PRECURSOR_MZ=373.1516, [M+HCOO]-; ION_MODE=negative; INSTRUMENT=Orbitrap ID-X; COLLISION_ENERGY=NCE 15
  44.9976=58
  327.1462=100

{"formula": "C17H20N4O3", "fragments": "327.1462 C17H19N4O3-", "groups": "amide; benzene ring", "smiles": "CC(C)Oc1ccc(C(=O)NCCNC(=O)c2cnccn2)cc1"}
